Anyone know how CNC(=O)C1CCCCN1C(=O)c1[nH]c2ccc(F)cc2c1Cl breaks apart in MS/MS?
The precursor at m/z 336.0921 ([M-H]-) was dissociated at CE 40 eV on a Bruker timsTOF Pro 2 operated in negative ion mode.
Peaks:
intense: 168.002
moderate: 128.072	192.998	225.024	269.074
